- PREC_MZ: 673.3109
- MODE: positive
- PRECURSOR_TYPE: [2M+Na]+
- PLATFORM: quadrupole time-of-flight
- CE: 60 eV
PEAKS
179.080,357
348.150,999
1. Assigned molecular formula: C16H21F2N3O2
2. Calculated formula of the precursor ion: C32H42F4N6NaO4+
3. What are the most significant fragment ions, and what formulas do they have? 179.080 C7H12N2NaO2+
4. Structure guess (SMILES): CCCNC(=O)CCNC(=O)N1CCc2c(F)ccc(F)c2C1
